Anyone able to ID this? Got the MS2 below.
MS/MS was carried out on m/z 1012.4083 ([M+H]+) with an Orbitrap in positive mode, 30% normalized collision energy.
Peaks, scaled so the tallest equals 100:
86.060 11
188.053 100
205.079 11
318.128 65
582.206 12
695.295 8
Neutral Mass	1011.4014
Fragments	205.079 C11H13N2S+, 188.053 C11H10NS+
Formula	C50H62ClN11O6S2
Groups	amide; alcohol; aniline nitrogen; benzene ring; piperazine; pyrrolidine; thiazole
Smiles	Cc1nc(Nc2ncc(C(=O)Nc3c(C)cccc3Cl)s2)cc(N2CCN(C(=O)CCCCCCC(=O)NC(C(=O)N3CC(O)CC3C(=O)NCc3ccc(-c4scnc4C)cc3)C(C)(C)C)CC2)n1
